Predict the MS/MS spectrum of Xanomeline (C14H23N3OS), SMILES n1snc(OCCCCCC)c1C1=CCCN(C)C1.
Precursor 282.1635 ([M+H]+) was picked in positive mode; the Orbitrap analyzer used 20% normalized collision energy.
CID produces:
strong (>30%): 44.050 [C2H6N+] 282.164 [C14H24N3OS+]
weak (<5%): 198.070 [C8H12N3OS+]
